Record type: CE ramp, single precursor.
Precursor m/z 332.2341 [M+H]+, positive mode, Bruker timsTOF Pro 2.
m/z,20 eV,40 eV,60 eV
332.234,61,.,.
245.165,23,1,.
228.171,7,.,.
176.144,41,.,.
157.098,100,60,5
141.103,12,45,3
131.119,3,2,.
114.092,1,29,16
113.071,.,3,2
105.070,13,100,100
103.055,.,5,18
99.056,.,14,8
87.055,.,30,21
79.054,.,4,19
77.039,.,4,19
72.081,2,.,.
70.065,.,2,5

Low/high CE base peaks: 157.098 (C7H13N2O2+) / 105.070 (C8H9+).
1. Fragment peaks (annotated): 245.165 C15H21N2O+; 176.144 C12H18N+; 157.098 C7H13N2O2+; 141.103 C7H13N2O+; 114.092 C6H12NO+; 105.070 C8H9+; 103.055 C8H7+; 99.056 C4H7N2O+
2. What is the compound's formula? C19H29N3O2
3. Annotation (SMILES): CC(c1ccccc1)N(CC1CC1)C(=O)NCCN1CCOCC1
4. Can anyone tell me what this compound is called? 1-(cyclopropylmethyl)-3-[2-(morpholin-4-yl)ethyl]-1-(1-phenylethyl)urea
